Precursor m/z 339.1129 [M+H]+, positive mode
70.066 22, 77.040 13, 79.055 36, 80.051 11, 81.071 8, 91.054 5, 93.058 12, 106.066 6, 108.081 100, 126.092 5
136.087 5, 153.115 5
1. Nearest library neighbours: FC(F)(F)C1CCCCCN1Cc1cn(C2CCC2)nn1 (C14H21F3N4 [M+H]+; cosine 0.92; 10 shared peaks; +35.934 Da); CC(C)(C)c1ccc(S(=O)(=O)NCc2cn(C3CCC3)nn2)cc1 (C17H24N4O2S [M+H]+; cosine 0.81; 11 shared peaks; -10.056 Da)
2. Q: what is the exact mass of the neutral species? 338.1049
3. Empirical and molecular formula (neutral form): C14H18N4O4S
4. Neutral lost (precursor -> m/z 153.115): C7H6O4S
5. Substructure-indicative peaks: 77.040 = phenyl
6. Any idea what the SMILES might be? COc1cccc(O)c1S(=O)(=O)NCc1cn(C2CCC2)nn1
7. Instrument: Bruker timsTOF Pro 2
8. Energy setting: 40 eV
9. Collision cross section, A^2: 178.6
